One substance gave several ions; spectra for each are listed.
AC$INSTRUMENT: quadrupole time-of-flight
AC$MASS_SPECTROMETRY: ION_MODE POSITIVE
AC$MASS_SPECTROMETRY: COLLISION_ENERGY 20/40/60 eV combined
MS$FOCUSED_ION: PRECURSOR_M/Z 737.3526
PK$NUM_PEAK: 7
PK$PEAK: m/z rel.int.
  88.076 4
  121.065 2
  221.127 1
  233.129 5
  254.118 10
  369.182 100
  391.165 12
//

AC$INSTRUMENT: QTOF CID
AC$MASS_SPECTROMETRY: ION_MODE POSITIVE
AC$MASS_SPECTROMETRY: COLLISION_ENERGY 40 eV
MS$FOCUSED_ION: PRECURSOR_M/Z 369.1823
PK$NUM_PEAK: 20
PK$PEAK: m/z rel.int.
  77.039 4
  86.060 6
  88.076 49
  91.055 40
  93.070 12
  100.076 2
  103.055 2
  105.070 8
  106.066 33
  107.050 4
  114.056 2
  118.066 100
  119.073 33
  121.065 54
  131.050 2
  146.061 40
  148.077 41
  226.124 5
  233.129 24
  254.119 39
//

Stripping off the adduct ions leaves 368.1727 from 737.3526 as [2M+H]+, 368.1750 from 369.1823 as [M+H]+.
{"formula": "C21H24N2O4", "fragments": "from the [M+H]+ precursor, 148.077 C9H10NO+, 121.065 C8H9O+, 118.066 C8H8N+, 91.055 C7H7+, 88.076 C4H10NO+", "smiles": "Cc1cccc(OCC(=O)Nc2ccc(CC(=O)N3CCOCC3)cc2)c1", "name": "2-(3-methylphenoxy)-N-{4-[2-(morpholin-4-yl)-2-oxoethyl]phenyl}acetamide"}
